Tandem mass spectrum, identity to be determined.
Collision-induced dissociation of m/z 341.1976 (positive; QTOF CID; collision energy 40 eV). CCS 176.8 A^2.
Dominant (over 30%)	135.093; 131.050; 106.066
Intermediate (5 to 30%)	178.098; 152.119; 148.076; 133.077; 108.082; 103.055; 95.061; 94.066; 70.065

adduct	[M+H]+
formula	C19H24N4O2
smiles	c1cccc(C(CC(=O)N2CCCC2c2cnn(C)c2)NC(C)=O)c1
